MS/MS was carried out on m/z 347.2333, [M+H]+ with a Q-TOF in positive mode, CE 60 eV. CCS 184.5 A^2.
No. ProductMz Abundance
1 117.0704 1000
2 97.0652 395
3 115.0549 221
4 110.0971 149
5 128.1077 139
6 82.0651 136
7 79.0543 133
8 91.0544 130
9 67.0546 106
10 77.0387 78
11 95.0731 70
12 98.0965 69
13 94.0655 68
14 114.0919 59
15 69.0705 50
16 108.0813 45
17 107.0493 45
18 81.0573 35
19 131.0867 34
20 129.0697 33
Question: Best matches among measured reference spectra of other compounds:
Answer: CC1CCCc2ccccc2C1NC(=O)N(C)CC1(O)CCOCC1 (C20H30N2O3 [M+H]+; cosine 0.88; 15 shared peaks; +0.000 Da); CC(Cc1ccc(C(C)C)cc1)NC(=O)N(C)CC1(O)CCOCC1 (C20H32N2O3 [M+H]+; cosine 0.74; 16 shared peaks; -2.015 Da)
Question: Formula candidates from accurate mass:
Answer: C20H30N2O3 (+1.1 ppm), C18H32F2N2S (+1.7 ppm), C18H29F3N2O (+8.2 ppm); 18 CHNOPSFCl formulas within 10 ppm
Question: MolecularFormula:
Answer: C20H30N2O3
Question: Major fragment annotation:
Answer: 128.1077 C7H14NO+, 117.0704 C9H9+, 115.0549 C9H7+, 110.0971 C7H12N+, 97.0652 C6H9O+, 91.0544 C7H7+, 82.0651 C5H8N+, 79.0543 C6H7+
Question: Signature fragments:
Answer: 91.0544 = benzyl/tropylium; 77.0387 = phenyl
Question: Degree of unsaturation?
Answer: 7
Question: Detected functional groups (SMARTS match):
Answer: alcohol, urea, benzene ring
Question: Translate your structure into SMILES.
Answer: CN(CC1(O)CCOCC1)C(=O)NCC1(C)CCCc2ccccc21
